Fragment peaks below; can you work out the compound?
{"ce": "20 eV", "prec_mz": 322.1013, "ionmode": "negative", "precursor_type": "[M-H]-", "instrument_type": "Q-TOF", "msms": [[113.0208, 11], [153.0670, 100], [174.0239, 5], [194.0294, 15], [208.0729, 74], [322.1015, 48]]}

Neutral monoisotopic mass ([M-H]-): 322.1013 + 1.0073 = 323.1086 Da
Entry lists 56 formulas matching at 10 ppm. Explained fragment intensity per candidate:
C15H15F2N3O3 +1.3 ppm, 100%
C10H13N9O4 -1.5 ppm, 100%
C10H16ClF2N7O +4.0 ppm, 100%
C8H12F3N9O2 +6.1 ppm, 100%
No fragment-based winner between C15H15F2N3O3 and C10H13N9O4; C15H15F2N3O3 is assigned (+1.3 ppm, RDBE 9).
Assign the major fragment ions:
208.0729 C9H10N3O3-, loss of C6H4F2
153.0670 C7H9N2O2-, loss of C8H5F2NO
113.0208 C6H3F2-, loss of C9H11N3O3
Explained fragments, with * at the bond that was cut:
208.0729 *C(=O)NCc1nnc(C2CCCOC2)o1
153.0670 *c1nnc(C2CCCOC2)o1
113.0208 *c1cccc(F)c1F
Confirmed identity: 2,3-difluoro-N-{[5-(oxan-3-yl)-1,3,4-oxadiazol-2-yl]methyl}benzamide, C15H15F2N3O3, O=C(NCc1nnc(C2CCCOC2)o1)c1cccc(F)c1F
